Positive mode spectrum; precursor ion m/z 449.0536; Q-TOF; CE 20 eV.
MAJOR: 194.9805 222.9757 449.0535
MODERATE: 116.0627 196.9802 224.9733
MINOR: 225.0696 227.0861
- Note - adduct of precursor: [M+H]+
- Which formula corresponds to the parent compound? C20H21BrN2O3S
- Assign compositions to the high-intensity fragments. 222.9757 C10H8BrO+; 194.9805 C9H8Br+; 116.0627 C9H8+
- Annotated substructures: amide, aniline nitrogen, sulfonamide, benzene ring, aryl bromide
- Top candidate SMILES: CS(=O)(=O)N1CCN(C(=O)C2(c3ccccc3Br)CC2)Cc2ccccc21
